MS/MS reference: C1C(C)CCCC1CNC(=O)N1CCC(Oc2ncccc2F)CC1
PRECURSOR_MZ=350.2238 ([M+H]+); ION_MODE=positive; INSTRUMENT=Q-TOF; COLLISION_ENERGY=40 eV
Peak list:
1) 237.1971 <0.09>
2) 114.0361 <0.06>
3) 110.0610 <0.15>
4) 84.0820 <1.00>
Collision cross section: 182.5
